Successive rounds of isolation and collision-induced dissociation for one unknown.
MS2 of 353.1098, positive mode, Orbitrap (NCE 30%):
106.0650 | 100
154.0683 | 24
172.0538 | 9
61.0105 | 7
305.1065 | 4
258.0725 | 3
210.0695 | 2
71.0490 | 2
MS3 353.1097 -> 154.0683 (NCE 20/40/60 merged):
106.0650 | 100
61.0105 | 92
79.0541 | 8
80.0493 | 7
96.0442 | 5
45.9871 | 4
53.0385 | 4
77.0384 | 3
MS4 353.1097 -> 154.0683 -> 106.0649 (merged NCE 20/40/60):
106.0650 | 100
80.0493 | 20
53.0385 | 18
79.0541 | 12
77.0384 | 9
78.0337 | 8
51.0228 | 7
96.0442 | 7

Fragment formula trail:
C15H21N4O2S2+ -(C7H9N3O2S)-> C8H12NS+ -(CH4S)-> C7H8N+
{"adduct": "[M+H]+", "formula": "C15H20N4O2S2", "smiles": "CSCCC(C(=O)Nc1nnc(C2CCCO2)s1)n1cccc1"}
